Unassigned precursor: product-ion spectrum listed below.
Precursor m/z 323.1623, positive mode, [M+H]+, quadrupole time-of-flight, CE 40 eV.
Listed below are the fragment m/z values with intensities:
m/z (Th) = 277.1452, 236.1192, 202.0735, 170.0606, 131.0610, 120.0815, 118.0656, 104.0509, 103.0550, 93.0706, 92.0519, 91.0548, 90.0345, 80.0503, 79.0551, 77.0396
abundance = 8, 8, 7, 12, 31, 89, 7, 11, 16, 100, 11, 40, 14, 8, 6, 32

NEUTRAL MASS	322.1542
PRECURSOR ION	C17H19N6O+
FRAGMENTS	131.0610 C8H7N2+, 120.0815 C8H10N+, 104.0509 C7H6N+, 103.0550 C8H7+, 91.0548 C7H7+, 90.0345 C6H4N+, 80.0503 C5H6N+, 77.0396 C6H5+
DIAGNOSTIC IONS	77.0396 = phenyl
FORMULA	C17H18N6O
RDBE	12
GROUPS	amide, benzene ring, pyridine
SMILES	Cc1nnnn1-c1cccc(NC(=O)c2cccc(C(C)C)n2)c1
